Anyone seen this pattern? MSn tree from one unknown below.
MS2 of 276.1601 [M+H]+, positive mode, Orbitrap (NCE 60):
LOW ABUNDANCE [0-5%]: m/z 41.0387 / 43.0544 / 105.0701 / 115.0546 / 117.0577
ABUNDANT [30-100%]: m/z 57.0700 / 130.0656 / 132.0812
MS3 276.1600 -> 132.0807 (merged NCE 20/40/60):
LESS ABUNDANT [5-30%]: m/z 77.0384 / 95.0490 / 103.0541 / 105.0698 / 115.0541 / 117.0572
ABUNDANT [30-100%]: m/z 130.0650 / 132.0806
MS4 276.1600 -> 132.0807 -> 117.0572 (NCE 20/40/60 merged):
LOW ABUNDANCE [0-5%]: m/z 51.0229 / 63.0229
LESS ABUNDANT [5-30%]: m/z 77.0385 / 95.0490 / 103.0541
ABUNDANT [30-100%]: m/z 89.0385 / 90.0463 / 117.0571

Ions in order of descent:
C16H22NO3+ -(C7H12O3)-> C9H10N+ -(CH3)-> C8H7N+
Formula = C16H21NO3
Smiles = CC(C)(C)CC(=O)N1Cc2ccccc2CC1C(=O)O
